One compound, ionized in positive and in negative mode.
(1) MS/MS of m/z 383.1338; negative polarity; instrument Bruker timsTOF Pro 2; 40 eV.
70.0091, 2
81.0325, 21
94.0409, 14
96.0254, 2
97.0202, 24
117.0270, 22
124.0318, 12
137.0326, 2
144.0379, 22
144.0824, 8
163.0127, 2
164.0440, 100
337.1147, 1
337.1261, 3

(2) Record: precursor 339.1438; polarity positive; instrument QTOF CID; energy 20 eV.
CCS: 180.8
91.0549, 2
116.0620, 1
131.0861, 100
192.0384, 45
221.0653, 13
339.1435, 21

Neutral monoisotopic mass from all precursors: 338.1356 from 383.1338 as [M+HCOO]-, 338.1365 from 339.1438 as [M+H]+.
formula	C16H17F3N4O
fragments	from the [M+HCOO]- precursor, 164.0440 C5H5F3N3-, 144.0824 C10H10N-, 144.0379 C5H4F2N3-, 124.0318 C5H3FN3-, 94.0409 C4H4N3-
name	1-[(4-cyclopropylphenyl)methyl]-3-[1-(2,2,2-trifluoroethyl)-1H-pyrazol-4-yl]urea
smiles	O=C(NCc1ccc(C2CC2)cc1)Nc1cnn(CC(F)(F)F)c1
